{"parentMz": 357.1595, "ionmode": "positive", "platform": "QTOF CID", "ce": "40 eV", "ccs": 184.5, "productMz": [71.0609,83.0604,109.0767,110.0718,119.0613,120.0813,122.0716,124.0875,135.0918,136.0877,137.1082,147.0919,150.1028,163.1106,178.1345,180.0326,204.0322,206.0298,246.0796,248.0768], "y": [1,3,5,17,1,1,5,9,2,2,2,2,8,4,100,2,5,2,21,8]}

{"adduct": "[M+H]+", "formula": "C18H21ClN6", "smiles": "Cc1cc(N2CCCC(Nc3ncnc4cc(Cl)ccc34)C2)n(C)n1"}
